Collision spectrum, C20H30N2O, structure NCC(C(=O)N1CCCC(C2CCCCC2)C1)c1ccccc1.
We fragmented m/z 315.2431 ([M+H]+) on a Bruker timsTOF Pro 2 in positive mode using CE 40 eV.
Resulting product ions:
[298.218,191] [C20H28NO+];
[286.218,302] [C19H28NO+];
[270.222,114] [C19H28N+];
[194.155,183] [C12H20NO+];
[168.175,1000] [C11H22N+];
[166.160,107] [C11H20N+];
[109.102,156] [C8H13+];
[95.086,184] [C7H11+]
